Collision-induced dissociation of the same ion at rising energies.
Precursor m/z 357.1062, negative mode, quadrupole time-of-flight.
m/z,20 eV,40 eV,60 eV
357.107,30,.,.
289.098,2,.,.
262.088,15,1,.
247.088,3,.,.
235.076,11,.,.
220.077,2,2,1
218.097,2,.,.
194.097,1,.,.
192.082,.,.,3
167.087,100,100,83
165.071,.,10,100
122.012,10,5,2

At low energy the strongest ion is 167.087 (C13H11-), but at high energy 165.071 (C13H9-) outgrows it.
Adduct	[M-H]-
Formula	C19H16F2N2O3
Smiles	Cc1onc(OC(F)F)c1NC(=O)C(c1ccccc1)c1ccccc1
